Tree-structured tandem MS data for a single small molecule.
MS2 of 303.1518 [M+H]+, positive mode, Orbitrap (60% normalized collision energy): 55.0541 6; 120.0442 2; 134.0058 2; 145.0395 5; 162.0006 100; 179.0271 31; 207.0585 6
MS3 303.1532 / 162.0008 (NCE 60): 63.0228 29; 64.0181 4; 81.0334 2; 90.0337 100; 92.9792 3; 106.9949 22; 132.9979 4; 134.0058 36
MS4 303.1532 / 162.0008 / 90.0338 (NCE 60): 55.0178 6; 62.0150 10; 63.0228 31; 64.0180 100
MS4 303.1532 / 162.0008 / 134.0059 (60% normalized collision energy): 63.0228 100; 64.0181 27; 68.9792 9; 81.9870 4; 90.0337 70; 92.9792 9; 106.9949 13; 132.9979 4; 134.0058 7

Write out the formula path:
C17H23N2OS+, minus C9H19N gives C8H4NOS+, minus CO gives C7H4NS+
Anyone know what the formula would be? C17H22N2OS. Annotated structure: CCSc1nc2ccccc2c(=O)n1C1CCC(C)CC1.
